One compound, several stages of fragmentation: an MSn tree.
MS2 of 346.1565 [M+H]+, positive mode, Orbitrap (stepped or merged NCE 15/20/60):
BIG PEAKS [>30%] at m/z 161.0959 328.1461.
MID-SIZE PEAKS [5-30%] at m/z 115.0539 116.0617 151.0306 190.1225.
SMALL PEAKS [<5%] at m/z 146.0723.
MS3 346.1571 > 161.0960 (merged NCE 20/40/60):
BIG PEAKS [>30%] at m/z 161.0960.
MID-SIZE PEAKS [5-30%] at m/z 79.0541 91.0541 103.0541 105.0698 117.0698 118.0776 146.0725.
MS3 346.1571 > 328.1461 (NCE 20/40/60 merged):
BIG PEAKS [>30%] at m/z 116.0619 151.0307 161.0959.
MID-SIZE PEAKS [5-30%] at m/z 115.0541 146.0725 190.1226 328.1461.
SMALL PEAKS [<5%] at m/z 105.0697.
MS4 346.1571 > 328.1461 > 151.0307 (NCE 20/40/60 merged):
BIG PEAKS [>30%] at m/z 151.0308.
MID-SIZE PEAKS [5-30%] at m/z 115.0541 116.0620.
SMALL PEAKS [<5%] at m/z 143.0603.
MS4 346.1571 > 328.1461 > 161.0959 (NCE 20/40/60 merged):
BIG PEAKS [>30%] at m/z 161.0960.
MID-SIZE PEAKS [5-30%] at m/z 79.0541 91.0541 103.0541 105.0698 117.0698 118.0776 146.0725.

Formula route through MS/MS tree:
C20H25ClNO2+ -(C9H12ClNO)-> C11H13O+
C20H25ClNO2+ -(H2O)-> C20H23ClNO+ -(C11H15NO)-> C9H8Cl+
C20H25ClNO2+ -(H2O)-> C20H23ClNO+ -(C9H10ClN)-> C11H13O+
1. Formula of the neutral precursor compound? C20H24ClNO2
2. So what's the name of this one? 4-tert-butyl-N-[3-(3-chlorophenyl)-3-hydroxypropyl]benzamide
3. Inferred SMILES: CC(C)(C)c1ccc(C(=O)NCCC(O)c2cccc(Cl)c2)cc1
